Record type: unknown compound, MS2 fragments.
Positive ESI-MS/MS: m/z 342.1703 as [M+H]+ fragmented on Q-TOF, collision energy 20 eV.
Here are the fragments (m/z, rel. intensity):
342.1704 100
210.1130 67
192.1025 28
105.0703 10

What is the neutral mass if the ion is [M+H]+? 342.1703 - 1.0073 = 341.1630 Da.
Of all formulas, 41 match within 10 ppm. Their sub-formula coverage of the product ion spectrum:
C20H23NO4 +0.9 ppm, 100%
C13H23N7O2S -1.1 ppm, 100%
C17H24FNO5 -2.4 ppm, 100%
C15H24ClN5O2 +3.4 ppm, 100%
Tied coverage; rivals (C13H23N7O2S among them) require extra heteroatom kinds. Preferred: C20H23NO4, +0.9 ppm, RDBE 10.
Fragment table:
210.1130 C11H16NO3+, loss of C9H8O
192.1025 C11H14NO2+, loss of C9H10O2
105.0703 C8H9+, loss of C12H15NO4
Proposed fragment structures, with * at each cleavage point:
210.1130 *N1CCC(Cc2occc2C(=O)O)CC1
105.0703 *C(C)c1ccccc1
In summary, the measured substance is CC(C(=O)N1CCC(Cc2occc2C(=O)O)CC1)c1ccccc1, of composition C20H23NO4.
